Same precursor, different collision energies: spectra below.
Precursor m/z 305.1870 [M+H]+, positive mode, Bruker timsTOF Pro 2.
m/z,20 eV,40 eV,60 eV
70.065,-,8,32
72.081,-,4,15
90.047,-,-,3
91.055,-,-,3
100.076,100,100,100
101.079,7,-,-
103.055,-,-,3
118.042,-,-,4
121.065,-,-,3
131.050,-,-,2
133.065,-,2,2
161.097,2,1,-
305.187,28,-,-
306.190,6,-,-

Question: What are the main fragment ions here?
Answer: 100.076 C5H10NO+, 72.081 C4H10N+, 70.065 C4H8N+
Question: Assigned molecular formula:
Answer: C17H24N2O3
Question: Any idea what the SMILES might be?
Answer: C1COCC(C(=O)NCC2(c3cccc(OC)c3)CC2)N1C
